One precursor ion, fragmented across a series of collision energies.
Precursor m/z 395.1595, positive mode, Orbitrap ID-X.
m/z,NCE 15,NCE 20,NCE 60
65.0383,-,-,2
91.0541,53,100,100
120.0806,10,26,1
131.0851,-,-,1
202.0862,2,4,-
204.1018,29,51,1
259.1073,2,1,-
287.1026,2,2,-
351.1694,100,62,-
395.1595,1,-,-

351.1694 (C21H23N2O3+) is most intense at low collision energy but is overtaken by 91.0541 (C7H7+) at high collision energy.
ADDUCT	[M+H]+
FRAGMENTS	351.1694 C21H23N2O3+; 204.1018 C12H14NO2+; 120.0806 C8H10N+; 91.0541 C7H7+
FORMULA	C22H22N2O5
SMILES	O=C(NCC(=O)N1CCC2(CC1)OC(=O)c1ccccc12)OCc1ccccc1
